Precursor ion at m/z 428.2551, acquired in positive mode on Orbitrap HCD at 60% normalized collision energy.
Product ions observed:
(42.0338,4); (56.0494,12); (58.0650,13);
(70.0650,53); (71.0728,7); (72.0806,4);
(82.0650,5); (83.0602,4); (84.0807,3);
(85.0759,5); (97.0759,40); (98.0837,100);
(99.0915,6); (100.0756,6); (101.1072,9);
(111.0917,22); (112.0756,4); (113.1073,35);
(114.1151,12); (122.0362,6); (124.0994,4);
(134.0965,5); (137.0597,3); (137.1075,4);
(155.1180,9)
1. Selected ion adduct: [M+H]+
2. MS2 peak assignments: 113.1073 C6H13N2+; 111.0917 C6H11N2+; 98.0837 C5H10N2+; 97.0759 C5H9N2+; 70.0650 C4H8N+
3. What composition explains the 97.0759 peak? C5H9N2+
4. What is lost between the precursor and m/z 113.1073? C18H21NO4
5. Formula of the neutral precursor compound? C24H33N3O4
6. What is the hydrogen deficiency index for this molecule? 10
7. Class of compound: Phenol ethers / Anisoles
8. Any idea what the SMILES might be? COc1ccccc1OCC(O)CN1CCN(CC(=O)Nc2c(C)cccc2C)CC1
9. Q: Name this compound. ranolazine
